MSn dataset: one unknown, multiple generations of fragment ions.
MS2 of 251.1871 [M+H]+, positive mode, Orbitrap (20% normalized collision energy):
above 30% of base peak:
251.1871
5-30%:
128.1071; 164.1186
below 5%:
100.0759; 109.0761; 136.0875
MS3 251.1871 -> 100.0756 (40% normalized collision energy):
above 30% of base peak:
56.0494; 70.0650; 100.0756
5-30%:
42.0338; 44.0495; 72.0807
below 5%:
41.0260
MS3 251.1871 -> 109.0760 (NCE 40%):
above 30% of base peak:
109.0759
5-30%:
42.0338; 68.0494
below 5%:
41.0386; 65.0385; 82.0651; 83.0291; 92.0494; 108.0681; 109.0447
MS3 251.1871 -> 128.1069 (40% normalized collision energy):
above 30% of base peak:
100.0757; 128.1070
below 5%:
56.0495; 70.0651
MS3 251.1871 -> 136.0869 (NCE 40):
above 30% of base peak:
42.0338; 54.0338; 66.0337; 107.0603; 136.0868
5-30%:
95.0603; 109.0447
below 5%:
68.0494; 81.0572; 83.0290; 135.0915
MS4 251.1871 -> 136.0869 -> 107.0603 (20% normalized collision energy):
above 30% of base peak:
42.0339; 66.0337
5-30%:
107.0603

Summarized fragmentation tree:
C13H23N4O+ -(C8H13N3)-> C5H10NO+
C13H23N4O+ -(C7H14N2O)-> C6H9N2+
C13H23N4O+ -(C6H9N3)-> C7H14NO+
C13H23N4O+ -(C6H13NO)-> C7H10N3+ -(CH3N)-> C6H7N2+
- Suggest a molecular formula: C13H22N4O
- SMILES: O1CCN(CCCNc2cc(C)nc(C)n2)CC1
